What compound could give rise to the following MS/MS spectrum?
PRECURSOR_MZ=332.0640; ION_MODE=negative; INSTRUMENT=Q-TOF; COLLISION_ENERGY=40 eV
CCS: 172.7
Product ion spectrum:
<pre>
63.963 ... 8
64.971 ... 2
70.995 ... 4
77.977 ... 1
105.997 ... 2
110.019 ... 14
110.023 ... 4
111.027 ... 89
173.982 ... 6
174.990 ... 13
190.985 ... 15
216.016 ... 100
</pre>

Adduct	[M-H]-
Formula	C13H19NO5S2
Smiles	Cc1cc(C)c(S(=O)(=O)N2CC(C)(C)OCC2C(=O)O)s1
